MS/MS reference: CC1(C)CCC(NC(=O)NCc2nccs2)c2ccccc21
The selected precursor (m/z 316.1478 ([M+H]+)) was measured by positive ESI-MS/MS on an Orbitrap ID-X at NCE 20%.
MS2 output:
98.006 5
115.032 100
117.070 3
158.038 34
159.117 73
